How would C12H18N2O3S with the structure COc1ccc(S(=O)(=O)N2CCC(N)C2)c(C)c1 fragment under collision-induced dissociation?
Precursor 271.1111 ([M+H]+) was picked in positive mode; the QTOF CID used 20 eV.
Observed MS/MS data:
m/z 83.061 abundance 3; m/z 85.076 abundance 2; m/z 121.065 abundance 30; m/z 137.060 abundance 10; m/z 149.038 abundance 49; m/z 169.032 abundance 2; m/z 185.027 abundance 100; m/z 254.085 abundance 7; m/z 271.112 abundance 90
Ion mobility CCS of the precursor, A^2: 162.9
